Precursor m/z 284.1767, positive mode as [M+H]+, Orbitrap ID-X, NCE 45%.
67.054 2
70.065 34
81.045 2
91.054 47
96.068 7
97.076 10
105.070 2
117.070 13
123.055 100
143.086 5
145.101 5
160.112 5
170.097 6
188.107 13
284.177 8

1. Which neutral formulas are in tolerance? C9H23ClFN7 (+2.4 ppm), C7H22FN9S (-3.1 ppm), C17H21N3O (+3.4 ppm), C7H19F2N9O (+4.8 ppm); 8 CHNOPSFCl formulas within 5 ppm
2. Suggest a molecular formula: C17H21N3O
3. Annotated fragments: 188.107 C12H14NO+; 170.097 C12H12N+; 123.055 C6H7N2O+; 117.070 C9H9+; 97.076 C5H9N2+; 96.068 C5H8N2+; 91.054 C7H7+; 70.065 C4H8N+
4. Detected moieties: amide, benzene ring, pyrrolidine, pyrazole
5. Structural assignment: Cc1cc(C(=O)N2CCCC2Cc2ccccc2)n(C)n1
